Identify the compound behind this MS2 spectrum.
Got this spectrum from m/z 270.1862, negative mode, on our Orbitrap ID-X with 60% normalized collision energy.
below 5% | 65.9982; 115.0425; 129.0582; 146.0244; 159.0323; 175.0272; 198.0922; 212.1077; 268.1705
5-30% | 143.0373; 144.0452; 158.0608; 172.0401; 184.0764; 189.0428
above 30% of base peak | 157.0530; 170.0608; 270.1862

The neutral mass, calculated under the [M-H]- assumption, is 270.1862 + 1.0073 = 271.1935 Da.
Formula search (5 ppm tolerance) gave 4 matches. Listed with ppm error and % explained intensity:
C18H25NO -0.5 ppm, 83%
C8H23F2N7O +1.0 ppm, 14%
C15H26FNO2 -4.7 ppm, 1%
The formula C18H25NO best accounts for the observed fragments, at -0.5 ppm and RDBE 7.
Explained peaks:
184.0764 C12H10NO-, loss of C6H14
170.0608 C11H8NO-, loss of C7H16
158.0608 C10H8NO-, loss of C8H16
157.0530 C10H7NO-, loss of C8H17
144.0452 C9H6NO-, loss of C9H18
143.0373 C9H5NO-, loss of C9H19
Fragment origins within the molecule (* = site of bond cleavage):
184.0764 *CCCc1cc(=O)c2ccccc2[nH]1
170.0608 *CCc1cc(=O)c2ccccc2[nH]1
158.0608 *Cc1cc(=O)c2ccccc2[nH]1
157.0530 *Cc1cc(=O)c2ccccc2[nH]1
The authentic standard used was 2-Nonylquinolin-4(1h)-One, C18H25NO, SMILES CCCCCCCCCc1cc(=O)c2ccccc2[nH]1.
Chemical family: Organoheterocyclic compounds > Quinolines and derivatives
